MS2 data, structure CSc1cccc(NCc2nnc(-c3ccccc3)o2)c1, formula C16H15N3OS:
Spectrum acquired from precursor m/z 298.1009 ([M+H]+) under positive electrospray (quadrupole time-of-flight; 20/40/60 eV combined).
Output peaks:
{77.0394, 10%}
{93.0577, 2%}
{104.0499, 7%}
{105.0340, 6%}
{105.0576, 4%}
{110.0186, 2%}
{124.0346, 4%}
{136.0219, 9%}
{137.0297, 27%}
{147.0557, 27%}
{152.0534, 100%}
